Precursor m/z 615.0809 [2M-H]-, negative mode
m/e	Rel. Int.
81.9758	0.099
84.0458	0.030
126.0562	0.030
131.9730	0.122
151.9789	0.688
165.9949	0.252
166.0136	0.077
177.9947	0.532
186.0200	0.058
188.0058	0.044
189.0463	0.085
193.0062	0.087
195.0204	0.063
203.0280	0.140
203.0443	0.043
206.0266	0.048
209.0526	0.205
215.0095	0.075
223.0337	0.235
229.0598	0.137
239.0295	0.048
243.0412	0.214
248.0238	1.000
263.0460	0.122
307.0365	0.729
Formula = C11H11F3N2O3S
Fragments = 151.9789 C4HF3NS-; 131.9730 C4F2NS-; 81.9758 C3NS-
Rdbe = 6
Groups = carboxylic acid; amide; thiazole; trifluoromethyl
Smiles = N(C)(Cc1nc(C(F)(F)F)cs1)C(=O)C1CC1C(=O)O
Instrument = Bruker timsTOF Pro 2
Collision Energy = 60 eV
Ccs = 217.9
